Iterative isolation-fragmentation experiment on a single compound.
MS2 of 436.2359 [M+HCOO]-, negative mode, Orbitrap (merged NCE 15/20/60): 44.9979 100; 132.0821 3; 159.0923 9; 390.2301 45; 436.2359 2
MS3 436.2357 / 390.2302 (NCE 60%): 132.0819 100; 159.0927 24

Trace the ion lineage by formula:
C24H30N5O3-, minus CH2O2 gives C23H28N5O-
Formula	C23H29N5O
Smiles	CC(C)(C#N)c1ccc(NC(=O)NC2CCCc3cn(C4CCCC4)nc32)cc1
